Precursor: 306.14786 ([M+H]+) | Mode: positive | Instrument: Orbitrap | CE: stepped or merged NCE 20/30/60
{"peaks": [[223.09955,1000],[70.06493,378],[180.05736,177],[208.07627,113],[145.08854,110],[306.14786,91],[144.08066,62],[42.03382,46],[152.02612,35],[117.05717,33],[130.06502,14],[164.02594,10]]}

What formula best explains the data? C15H20ClN5. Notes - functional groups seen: tertiary amine, aniline nitrogen, benzene ring, piperazine, aryl chloride. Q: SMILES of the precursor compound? Cn1cnnc1CN1CCN(c2cc(Cl)ccc2C)CC1.
